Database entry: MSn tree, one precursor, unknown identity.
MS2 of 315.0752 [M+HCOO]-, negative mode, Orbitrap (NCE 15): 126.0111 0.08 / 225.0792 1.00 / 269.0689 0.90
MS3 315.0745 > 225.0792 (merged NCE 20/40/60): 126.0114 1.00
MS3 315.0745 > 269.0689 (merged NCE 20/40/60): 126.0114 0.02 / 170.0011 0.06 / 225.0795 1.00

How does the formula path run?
C13H16ClN2O5- -(C2H2O4)-> C11H14ClN2O-
C13H16ClN2O5- -(CH2O2)-> C12H14ClN2O3-
formula: C12H15ClN2O3
smiles: CC(C)(C)NC(=O)Nc1ccc(Cl)c(C(=O)O)c1
name: 5-[(tert-butylcarbamoyl)amino]-2-chlorobenzoic acid
